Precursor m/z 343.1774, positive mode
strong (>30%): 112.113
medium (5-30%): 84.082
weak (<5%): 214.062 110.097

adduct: [M+H]+
neutral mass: 342.1692
formula: C18H22N4O3
fragments: 214.062 C11H8N3O2+; 112.113 C7H14N+; 84.082 C5H10N+
smiles: CCN1CCC(n2nccc2NC(=O)c2cccc(C(=O)O)c2)CC1
name: 3-{[1-(1-ethylpiperidin-4-yl)-1H-pyrazol-5-yl]carbamoyl}benzoic acid
instrument: Bruker timsTOF Pro 2
collision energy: 40 eV
ccs: 187.1
